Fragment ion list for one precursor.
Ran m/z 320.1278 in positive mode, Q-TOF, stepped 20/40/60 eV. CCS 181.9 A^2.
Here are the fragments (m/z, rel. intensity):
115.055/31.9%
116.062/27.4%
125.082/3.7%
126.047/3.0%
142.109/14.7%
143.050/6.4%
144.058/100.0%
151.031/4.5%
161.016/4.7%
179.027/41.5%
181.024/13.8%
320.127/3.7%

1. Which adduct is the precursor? [M+H]+
2. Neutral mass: 319.1200
3. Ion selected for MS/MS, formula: C15H19ClN5O+
4. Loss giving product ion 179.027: C5H11N5
5. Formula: C15H18ClN5O
6. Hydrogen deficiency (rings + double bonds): 9
7. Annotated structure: c1(C(CCC)NC(=O)C2CC2c2cccc(Cl)c2)nnn[nH]1
8. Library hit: 2-(3-chlorophenyl)-N-[1-(1H-1,2,3,4-tetrazol-5-yl)butyl]cyclopropane-1-carboxamide
